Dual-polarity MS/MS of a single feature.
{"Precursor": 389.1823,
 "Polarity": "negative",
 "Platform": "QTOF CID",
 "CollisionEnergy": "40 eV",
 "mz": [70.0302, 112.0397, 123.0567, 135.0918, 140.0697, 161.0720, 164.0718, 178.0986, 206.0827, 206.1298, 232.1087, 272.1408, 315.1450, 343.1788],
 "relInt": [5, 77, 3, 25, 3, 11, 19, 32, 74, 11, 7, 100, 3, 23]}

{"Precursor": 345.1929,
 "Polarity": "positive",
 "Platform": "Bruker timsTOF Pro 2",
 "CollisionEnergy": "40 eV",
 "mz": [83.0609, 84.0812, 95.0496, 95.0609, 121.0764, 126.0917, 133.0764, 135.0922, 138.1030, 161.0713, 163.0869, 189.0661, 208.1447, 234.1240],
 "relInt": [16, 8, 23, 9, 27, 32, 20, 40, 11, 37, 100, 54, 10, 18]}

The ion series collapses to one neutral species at 344.1841 from 389.1823 as [M+HCOO]-; 344.1856 from 345.1929 as [M+H]+.
Formula: C18H24N4O3
Fragments: from the [M+HCOO]- precursor, 272.1408 C15H18N3O2-, 206.0827 C11H12NO3-, 178.0986 C9H12N3O-, 135.0918 C8H11N2-, 112.0397 C5H6NO2-
Smiles: CCN1C(=O)CCC(C(=O)NCCc2ccco2)C1c1nccn1C
Name: (2S,3S)-1-ethyl-N-[2-(furan-2-yl)ethyl]-2-(1-methyl-1H-imidazol-2-yl)-6-oxopiperidine-3-carboxamide
